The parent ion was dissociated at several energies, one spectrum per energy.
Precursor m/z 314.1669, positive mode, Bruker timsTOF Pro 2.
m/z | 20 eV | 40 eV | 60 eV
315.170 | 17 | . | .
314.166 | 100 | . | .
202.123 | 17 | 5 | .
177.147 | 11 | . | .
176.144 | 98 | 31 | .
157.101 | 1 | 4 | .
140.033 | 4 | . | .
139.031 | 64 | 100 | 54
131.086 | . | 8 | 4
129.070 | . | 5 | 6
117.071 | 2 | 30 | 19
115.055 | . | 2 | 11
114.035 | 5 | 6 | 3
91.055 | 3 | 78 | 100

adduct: [M+H]+
fragments: 202.123 C13H16NO+; 139.031 C6H4FN2O+
formula: C18H20FN3O
smiles: O=C(Nc1ccncc1F)N1CCC(Cc2ccccc2)CC1
